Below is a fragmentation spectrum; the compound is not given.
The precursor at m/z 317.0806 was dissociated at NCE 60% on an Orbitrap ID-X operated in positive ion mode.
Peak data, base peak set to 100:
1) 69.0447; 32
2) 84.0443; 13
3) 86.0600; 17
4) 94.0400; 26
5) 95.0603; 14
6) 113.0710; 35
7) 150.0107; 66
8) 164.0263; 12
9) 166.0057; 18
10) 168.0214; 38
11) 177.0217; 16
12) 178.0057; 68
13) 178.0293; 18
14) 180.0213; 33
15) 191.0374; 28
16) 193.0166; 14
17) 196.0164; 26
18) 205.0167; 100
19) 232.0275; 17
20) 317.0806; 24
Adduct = [M+H]+
Formula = C15H13ClN4O2
Groups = aniline nitrogen, benzene ring, morpholine, pyrimidine, aryl chloride
Smiles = Clc1ccc2c(c1)C=Nc1c(ncnc1N1CCOCC1)O2
